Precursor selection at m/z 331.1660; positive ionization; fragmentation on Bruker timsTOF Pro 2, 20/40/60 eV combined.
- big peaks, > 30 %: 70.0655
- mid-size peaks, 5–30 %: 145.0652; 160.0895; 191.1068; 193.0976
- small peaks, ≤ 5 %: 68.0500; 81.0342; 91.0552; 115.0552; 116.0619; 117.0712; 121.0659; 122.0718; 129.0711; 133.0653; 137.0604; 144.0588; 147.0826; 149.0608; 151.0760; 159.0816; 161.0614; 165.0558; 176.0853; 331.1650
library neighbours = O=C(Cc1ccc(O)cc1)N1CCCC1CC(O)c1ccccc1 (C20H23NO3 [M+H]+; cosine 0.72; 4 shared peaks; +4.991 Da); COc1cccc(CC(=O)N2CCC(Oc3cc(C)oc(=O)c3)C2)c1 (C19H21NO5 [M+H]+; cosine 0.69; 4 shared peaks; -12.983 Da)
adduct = [M+H]+
formula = C18H22N2O4
fragments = 193.0976 C10H13N2O2+; 191.1068 C12H15O2+; 160.0895 C11H12O+; 145.0652 C10H9O+; 70.0655 C4H8N+
diagnostic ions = 70.0655 = pyrrolinium (proline/pyrrolidine immonium)
smiles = COc1ccc(C2CCCN2C(=O)NCc2ccoc2)cc1OC
